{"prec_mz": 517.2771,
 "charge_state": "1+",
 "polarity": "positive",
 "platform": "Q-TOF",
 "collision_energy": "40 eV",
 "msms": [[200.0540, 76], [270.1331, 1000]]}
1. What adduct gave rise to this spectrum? [2M+Na]+
2. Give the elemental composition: C12H17N5O
3. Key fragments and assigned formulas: 270.1331 C12H17N5NaO+, 200.0540 C7H7N5NaO+
4. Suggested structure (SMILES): CCC(C)(C)NC(=O)c1nc2nccc(C)n2n1
